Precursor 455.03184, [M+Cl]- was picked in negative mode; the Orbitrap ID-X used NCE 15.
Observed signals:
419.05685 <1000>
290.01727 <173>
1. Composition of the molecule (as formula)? C19H15ClF2N4OS
2. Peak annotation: 419.05685 C19H14ClF2N4OS-
3. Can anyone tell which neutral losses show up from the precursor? ClH (hydrogen chloride) to 419.05685
4. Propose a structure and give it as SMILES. O=C(CSc1cc(NCc2ccc(Cl)cc2)ncn1)Nc1cc(F)ccc1F
